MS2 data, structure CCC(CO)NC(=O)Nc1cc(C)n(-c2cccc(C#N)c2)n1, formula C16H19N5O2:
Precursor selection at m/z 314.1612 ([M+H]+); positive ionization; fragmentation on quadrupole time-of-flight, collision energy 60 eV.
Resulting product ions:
102.0344 (49, C7H4N+), 103.0546 (13), 117.0454 (13), 128.0498 (40), 129.0465 (31), 130.0619 (22), 131.0616 (18), 142.0530 (84), 143.0602 (60), 155.0606 (100, C10H7N2+), 157.0656 (34), 158.0710 (18), 167.0475 (11), 182.0694 (21), 199.0988 (14, C11H11N4+), 225.0771 (11, C12H9N4O+)
CCS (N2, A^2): 183.9
